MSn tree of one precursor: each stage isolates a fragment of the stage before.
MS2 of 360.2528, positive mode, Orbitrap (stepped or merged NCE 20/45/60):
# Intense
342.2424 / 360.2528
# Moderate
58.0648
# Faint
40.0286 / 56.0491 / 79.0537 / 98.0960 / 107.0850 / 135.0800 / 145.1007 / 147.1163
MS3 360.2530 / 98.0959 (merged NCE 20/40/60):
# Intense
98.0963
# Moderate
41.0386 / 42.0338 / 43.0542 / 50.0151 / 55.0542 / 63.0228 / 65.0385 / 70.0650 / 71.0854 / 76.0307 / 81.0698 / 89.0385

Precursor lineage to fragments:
C22H34NO3+, minus C16H22O3 gives C6H12N+
1. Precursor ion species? [M+H]+
2. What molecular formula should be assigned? C22H33NO3
3. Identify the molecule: 12-epi-Napelline
4. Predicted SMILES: C=C1C2CC3(C1O)C1CC4C5(C)CCC(O)C4(C1N(CC)C5)C3CC2O
5. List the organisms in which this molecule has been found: Aconitum karakolicum, Aconitum napellus and 15 more
